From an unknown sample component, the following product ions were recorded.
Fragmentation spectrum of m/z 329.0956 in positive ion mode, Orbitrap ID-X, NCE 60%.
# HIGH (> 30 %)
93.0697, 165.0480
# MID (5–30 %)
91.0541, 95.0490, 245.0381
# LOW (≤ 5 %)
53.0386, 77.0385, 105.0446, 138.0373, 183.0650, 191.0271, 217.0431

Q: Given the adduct [M+H]+, what is the neutral mass? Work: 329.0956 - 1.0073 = 328.0883 Da.
At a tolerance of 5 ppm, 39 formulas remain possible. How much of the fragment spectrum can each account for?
C8H18FN6O3PS +0.2 ppm, 99%
C17H16N2O3S +0.5 ppm, 99%
C12H19F2O6P -1.2 ppm, 98%
C12H17ClN6OS +3.1 ppm, 99%
C11H17N6O2PS +3.6 ppm, 99%
Explained-intensity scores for C17H16N2O3S and C12H17ClN6OS are indistinguishable; the molecular formula is C17H16N2O3S (+0.5 ppm, RDBE 11).
Formulas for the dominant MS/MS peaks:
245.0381 C12H9N2O2S+, loss of C5H8O
165.0480 C8H9N2S+, loss of C9H8O3
95.0490 C6H7O+, loss of C11H10N2O2S
93.0697 C7H9+, loss of C10H8N2O3S
91.0541 C7H7+, loss of C10H10N2O3S
Substructure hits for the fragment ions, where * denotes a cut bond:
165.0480 *Nc1nc2ccc(C)cc2s1
Our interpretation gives N-(6-methyl-1,3-benzothiazol-2-yl)-2-oxohexahydro-2H-3,5-methanocyclopenta[b]furan-7-carboxamide (C17H16N2O3S): Cc1ccc2nc(NC(=O)C3C4CC5OC(=O)C3C5C4)sc2c1
